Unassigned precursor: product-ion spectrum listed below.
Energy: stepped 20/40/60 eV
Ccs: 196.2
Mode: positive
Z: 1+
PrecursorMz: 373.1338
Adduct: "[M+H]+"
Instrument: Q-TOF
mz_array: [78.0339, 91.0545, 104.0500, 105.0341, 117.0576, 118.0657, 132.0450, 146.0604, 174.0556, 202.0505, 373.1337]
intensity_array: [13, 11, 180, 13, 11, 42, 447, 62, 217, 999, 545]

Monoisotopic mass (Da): 372.1256. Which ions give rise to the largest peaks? 202.0505 C11H8NO3+, 174.0556 C10H8NO2+, 146.0604 C9H8NO+, 132.0450 C8H6NO+, 118.0657 C8H8N+, 104.0500 C7H6N+. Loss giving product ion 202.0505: C7H13N3S. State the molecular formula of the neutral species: C18H20N4O3S. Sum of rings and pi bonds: 11. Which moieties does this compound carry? amide, imide, benzene ring. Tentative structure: CCC(CC)c1nnc(NC(=O)c2cccc(N3C(=O)CCC3=O)c2)s1.
